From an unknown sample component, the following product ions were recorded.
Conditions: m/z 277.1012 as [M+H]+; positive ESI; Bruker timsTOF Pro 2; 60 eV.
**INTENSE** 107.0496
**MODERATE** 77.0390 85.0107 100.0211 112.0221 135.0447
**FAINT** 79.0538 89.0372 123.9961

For [M+H]+ the neutral molecule weighs 277.1012 - 1.0073 = 276.0939.
Formula: C14H16N2O2S, +2.4 ppm, RDBE 8 (one of 36 candidates at 10 ppm).
Fragment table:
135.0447 C8H7O2+, loss of C6H10N2S
112.0221 C5H6NS+, loss of C9H11NO2
107.0496 C7H7O+, loss of C7H10N2OS
100.0211 C4H6NS+, loss of C10H11NO2
79.0538 C6H7+, loss of C8H10N2O2S
77.0390 C6H5+, loss of C8H12N2O2S; phenyl
Structural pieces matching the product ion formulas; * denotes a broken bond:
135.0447 *Cc1ccc(C(=O)O)cc1
112.0221 *Cc1scnc1C
107.0496 *C(=O)c1ccc(*)cc1
100.0211 *c1scnc1C
Our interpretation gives 4-({methyl[(4-methyl-1,3-thiazol-5-yl)methyl]amino}methyl)benzoic acid (C14H16N2O2S): Cc1ncsc1CN(C)Cc1ccc(C(=O)O)cc1
